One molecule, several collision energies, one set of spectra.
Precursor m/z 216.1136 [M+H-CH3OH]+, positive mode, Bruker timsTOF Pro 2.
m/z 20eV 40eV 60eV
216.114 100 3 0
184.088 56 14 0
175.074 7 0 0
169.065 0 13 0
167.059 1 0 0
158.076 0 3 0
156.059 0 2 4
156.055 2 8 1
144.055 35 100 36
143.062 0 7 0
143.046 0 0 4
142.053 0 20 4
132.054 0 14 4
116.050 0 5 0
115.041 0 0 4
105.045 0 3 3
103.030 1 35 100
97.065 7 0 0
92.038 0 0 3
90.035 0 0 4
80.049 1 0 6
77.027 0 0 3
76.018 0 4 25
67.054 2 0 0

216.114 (C12H14N3O+) dominates at low energy and 103.030 (C6H3N2+) at high energy.
Assign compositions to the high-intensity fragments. 184.088 C11H10N3+; 144.055 C8H6N3+; 142.053 C9H6N2+; 103.030 C6H3N2+; 76.018 C5H2N+
Elemental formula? C13H17N3O2
Structure, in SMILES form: COCC1CC(OC)CN1c1cc(C#N)ccn1
